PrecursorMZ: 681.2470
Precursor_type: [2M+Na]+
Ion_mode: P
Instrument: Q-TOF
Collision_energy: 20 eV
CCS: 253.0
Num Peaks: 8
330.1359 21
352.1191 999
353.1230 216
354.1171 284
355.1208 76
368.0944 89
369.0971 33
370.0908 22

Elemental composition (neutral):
C18H20ClN3O
